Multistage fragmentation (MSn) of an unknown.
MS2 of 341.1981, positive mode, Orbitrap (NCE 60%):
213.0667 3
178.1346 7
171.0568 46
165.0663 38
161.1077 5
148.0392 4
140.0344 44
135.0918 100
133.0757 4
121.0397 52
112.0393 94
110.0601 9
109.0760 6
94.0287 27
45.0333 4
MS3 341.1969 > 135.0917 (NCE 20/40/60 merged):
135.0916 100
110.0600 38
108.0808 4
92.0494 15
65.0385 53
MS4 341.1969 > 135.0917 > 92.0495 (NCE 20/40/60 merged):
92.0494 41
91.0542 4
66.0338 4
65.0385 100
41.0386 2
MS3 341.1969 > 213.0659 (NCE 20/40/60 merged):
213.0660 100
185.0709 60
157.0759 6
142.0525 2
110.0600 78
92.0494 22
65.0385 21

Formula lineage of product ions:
C19H25N4O2+ -(C11H14N2O2)-> C8H11N2+ -(C2H5N)-> C6H6N+
C19H25N4O2+ -(C7H16N2)-> C12H9N2O2+
Adduct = [M+H]+
Formula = C19H24N4O2
Smiles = Cc1ccnc(N2CCN(C(=O)c3cccc(OC(C)C)n3)CC2)c1
